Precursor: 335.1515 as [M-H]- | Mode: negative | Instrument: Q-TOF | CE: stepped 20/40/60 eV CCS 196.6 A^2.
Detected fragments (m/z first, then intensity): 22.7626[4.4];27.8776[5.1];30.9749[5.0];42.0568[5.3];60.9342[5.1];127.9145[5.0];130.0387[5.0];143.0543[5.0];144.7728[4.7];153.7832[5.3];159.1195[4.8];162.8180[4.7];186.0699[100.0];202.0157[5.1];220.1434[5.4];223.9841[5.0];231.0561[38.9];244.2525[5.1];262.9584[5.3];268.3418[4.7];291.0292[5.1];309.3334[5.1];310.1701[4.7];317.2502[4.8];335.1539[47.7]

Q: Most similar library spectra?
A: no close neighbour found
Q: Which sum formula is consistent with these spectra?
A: C19H20N4O2
Q: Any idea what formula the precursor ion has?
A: C19H19N4O2-
Q: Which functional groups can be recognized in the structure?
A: amide; benzene ring; pyridine
Q: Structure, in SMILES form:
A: CC(c1ccccc1)N(CC(N)=O)C(=O)Cc1c[nH]c2ncccc12
